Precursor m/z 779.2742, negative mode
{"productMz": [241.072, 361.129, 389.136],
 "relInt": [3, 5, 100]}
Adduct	[2M-H]-
Neutral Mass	390.1416
Formula	C18H17F3N6O
Instrument	Bruker timsTOF Pro 2
Collision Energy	20 eV
Ccs	275.5
